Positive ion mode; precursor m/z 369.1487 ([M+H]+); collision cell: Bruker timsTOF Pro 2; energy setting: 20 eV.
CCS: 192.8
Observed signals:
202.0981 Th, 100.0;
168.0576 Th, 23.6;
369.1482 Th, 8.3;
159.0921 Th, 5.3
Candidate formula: C20H21ClN4O
rdbe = 12
Structure, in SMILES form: Cn1nc(CCNC(=O)N2CCc3cc(Cl)ccc3C2)c2ccccc21
